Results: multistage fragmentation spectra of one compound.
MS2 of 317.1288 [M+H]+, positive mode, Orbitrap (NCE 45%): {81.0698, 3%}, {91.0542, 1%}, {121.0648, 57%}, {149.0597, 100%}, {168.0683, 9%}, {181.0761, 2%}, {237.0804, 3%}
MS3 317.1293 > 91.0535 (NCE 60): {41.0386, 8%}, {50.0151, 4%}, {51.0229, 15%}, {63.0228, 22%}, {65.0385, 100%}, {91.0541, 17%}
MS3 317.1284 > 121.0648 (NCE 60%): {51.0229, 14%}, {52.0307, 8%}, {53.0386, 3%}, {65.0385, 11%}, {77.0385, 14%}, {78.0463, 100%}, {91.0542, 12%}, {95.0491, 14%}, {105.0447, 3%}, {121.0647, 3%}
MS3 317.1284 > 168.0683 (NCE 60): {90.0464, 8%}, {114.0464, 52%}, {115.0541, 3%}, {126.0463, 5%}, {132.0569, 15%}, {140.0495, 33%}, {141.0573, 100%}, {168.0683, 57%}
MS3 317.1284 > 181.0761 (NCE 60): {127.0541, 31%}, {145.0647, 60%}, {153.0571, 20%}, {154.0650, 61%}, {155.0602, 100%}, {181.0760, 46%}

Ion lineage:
C20H17N2O2+ -(C13H10N2O2)-> C7H7+
C20H17N2O2+ -(C12H8N2O)-> C8H9O+
C20H17N2O2+ -(C9H9O2)-> C11H8N2+
C20H17N2O2+ -(C8H8O2)-> C12H9N2+
formula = C20H16N2O2
smiles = c12ccccc1cc1c(c2)ncn1Cc1ccc(OC(C)=O)cc1
